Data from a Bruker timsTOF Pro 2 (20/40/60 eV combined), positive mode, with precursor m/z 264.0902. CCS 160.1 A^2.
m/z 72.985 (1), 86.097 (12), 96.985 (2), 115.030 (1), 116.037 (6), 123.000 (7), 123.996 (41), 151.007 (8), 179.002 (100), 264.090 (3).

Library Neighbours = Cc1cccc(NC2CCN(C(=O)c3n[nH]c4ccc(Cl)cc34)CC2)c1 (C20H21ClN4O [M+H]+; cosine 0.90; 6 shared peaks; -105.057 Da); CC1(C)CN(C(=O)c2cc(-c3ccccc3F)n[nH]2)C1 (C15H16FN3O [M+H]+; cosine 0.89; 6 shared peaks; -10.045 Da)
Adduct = [M+H]+
Neutral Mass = 263.0825
Formula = C13H14ClN3O
Fragments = 179.002 C8H4ClN2O+, 151.007 C7H4ClN2+, 116.037 C7H4N2+, 86.097 C5H12N+
Smiles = C(=O)(NC1(CC)CC1)c1n[nH]c2ccc(Cl)cc12
